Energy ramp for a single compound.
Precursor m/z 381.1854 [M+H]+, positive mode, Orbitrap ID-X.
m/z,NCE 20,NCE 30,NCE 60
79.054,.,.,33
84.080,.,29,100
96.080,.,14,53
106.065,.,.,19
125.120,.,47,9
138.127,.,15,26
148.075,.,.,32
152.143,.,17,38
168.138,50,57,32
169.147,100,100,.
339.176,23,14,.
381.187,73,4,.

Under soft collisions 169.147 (C10H19NO+) leads; under hard collisions 84.080 (C5H10N+) leads.
fragments	339.176 C17H27N2O3S+, 169.147 C10H19NO+, 168.138 C10H18NO+, 152.143 C10H18N+, 148.075 C9H10NO+, 138.127 C9H16N+, 125.120 C8H15N+, 106.065 C7H8N+
formula	C19H28N2O4S
smiles	CC(=O)Nc1cc(S(=O)(=O)N2CCCC(CC3CCOC3)C2)ccc1C
